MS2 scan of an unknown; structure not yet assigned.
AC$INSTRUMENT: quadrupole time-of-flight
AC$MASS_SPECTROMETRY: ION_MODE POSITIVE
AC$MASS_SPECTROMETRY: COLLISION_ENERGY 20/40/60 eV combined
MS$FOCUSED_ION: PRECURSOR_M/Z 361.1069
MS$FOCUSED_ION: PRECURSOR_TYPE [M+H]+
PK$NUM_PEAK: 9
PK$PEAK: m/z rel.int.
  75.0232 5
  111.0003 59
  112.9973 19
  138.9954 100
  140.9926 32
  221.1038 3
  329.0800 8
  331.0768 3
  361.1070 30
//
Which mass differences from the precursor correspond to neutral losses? CH4O (methanol) to 329.0800
So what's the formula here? C17H17ClN4O3
Give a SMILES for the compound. COC(=O)c1cnc(N2CCN(C(=O)c3cccc(Cl)c3)CC2)nc1
Best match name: methyl 2-[4-(3-chlorobenzoyl)piperazin-1-yl]pyrimidine-5-carboxylate
